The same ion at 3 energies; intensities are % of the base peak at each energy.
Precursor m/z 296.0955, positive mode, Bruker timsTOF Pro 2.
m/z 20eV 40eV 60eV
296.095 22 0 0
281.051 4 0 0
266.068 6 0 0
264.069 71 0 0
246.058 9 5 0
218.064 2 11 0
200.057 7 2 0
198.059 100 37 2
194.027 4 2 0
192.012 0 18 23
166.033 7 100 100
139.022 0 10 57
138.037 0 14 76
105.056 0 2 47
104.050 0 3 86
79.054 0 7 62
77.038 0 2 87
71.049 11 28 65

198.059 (C9H12NO2S+) rules the low-energy spectrum, and 166.033 (C8H8NOS+) rules the high-energy one.
1. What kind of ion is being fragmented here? [M+H]+
2. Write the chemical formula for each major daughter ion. 264.069 C13H14NO3S+; 218.064 C12H12NOS+; 198.059 C9H12NO2S+; 192.012 C9H6NO2S+; 166.033 C8H8NOS+; 139.022 C7H7OS+; 138.037 C7H8NS+; 71.049 C4H7O+
3. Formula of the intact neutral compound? C14H17NO4S
4. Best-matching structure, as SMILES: COC(=O)c1c(NC(=O)C2CCCO2)sc2c1CCC2
